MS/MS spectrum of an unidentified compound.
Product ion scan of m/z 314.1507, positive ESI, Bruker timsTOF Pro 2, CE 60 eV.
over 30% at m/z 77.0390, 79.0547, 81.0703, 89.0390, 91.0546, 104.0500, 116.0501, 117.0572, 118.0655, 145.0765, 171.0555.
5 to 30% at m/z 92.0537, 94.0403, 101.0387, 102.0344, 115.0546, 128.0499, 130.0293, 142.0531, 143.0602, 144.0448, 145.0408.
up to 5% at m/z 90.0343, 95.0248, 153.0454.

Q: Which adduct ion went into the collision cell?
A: [M+H]+
Q: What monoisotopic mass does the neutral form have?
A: 313.1426
Q: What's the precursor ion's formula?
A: C17H20N3O3+
Q: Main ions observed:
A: 145.0765 C9H9N2+; 118.0655 C8H8N+; 116.0501 C8H6N+; 91.0546 C7H7+; 77.0390 C6H5+
Q: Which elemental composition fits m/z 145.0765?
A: C9H9N2+
Q: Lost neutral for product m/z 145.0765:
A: C8H11NO3
Q: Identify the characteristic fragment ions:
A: 77.0390 = phenyl
Q: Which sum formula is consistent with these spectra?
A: C17H19N3O3
Q: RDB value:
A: 10
Q: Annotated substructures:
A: carboxylic acid; amide; benzene ring; pyrazole
Q: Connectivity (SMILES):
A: O=C(NC1CCC(C(=O)O)CC1)c1ccnn1-c1ccccc1
